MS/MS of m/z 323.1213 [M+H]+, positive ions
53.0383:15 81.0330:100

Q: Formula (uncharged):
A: C19H18N2OS
Q: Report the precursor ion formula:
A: C19H19N2OS+
Q: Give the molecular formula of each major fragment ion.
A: 81.0330 C5H5O+, 53.0383 C4H5+
Q: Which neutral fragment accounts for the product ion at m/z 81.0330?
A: C14H14N2S
Q: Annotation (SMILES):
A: S=c1nc(-c2ccccc2)n(Cc2ccco2)c2c1CCCC2
Q: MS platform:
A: Orbitrap ID-X
Q: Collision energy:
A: NCE 60%
